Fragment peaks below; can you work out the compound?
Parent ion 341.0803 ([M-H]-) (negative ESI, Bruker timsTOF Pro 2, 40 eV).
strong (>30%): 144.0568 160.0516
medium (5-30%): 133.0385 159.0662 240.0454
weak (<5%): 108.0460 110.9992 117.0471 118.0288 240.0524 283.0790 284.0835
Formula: C17H15ClN4O2
Smiles: O=C(COc1cccc(-n2cncn2)c1)NCc1ccc(Cl)cc1
Name: N-[(4-chlorophenyl)methyl]-2-[3-(1H-1,2,4-triazol-1-yl)phenoxy]acetamide
